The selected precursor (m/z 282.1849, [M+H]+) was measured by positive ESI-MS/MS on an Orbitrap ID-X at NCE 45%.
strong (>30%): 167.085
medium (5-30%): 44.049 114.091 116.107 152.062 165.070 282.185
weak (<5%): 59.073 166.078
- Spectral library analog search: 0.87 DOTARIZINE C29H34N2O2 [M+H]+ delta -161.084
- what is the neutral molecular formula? C19H23NO
- What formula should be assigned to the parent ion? C19H24NO+
- Formula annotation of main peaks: 167.085 C13H11+; 165.070 C13H9+; 116.107 C6H14NO+; 114.091 C6H12NO+; 44.049 C2H6N+
- To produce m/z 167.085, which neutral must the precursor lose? C6H13NO
- What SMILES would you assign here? c1ccccc1C(OC1CCN(C)CC1)c1ccccc1
- Proper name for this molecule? diphenylpyraline
